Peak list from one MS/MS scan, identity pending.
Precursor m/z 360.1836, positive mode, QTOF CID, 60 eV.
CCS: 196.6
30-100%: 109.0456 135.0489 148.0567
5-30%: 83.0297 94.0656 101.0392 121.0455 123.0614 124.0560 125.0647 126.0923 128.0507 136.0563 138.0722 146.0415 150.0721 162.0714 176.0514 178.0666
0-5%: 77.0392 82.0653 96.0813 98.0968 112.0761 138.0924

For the [M+H]+ case the neutral comes to 360.1836 - 1.0073 = 359.1763 Da.
Filtering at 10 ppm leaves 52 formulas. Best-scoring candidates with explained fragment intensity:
C18H22FN5O2 +1.6 ppm, 100%
C15H23F2N5O3 -1.6 ppm, 85%
C16H27FN3O3P -3.0 ppm, 85%
C13H23ClFN9 +4.0 ppm, 81%
C15H26FN5O2S -7.8 ppm, 85%
The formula C18H22FN5O2 best accounts for the observed fragments, at +1.6 ppm and RDBE 10.
Proposed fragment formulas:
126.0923 C7H12NO+, loss of C11H11FN4O
109.0456 C7H6F+, loss of C11H17N5O2; fluorobenzyl
98.0968 C6H12N+, loss of C12H11FN4O2
96.0813 C6H10N+, loss of C12H13FN4O2
94.0656 C6H8N+, loss of C12H15FN4O2
Which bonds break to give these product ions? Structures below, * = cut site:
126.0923 *C1CN(C2CC2)CCO1
109.0456 *c1ccc(F)cc1C
98.0968 *CCN(C*)C1CC1
96.0813 *CCN(C*)C1CC1
What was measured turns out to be Cc1cc(F)ccc1-n1cc(C(=O)NCC2CN(C3CC3)CCO2)nn1, i.e. C18H22FN5O2.
